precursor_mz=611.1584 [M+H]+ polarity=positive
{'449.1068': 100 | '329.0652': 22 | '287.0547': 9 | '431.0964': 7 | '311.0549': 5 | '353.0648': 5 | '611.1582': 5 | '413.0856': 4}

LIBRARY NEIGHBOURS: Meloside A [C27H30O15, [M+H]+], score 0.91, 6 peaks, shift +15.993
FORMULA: C27H30O16
PRECURSOR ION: C27H31O16+
FRAGMENTS: 449.1068 C21H21O11+, 329.0652 C17H13O7+, 287.0547 C15H11O6+
NP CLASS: Shikimates and Phenylpropanoids / Flavonoids
SMILES: OCC1OC(c2c(O)cc(O)c3c(=O)cc(-c4ccc(O)c(O)c4)oc23)C(OC2OC(CO)C(O)C(O)C2O)C(O)C1O
NAME: 2''-O-beta-L-galactopyranosylorientin
REPORTED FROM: Trollius ledebouri, Cannabis sativa
INSTRUMENT: Orbitrap ID-X
COLLISION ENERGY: NCE 20%
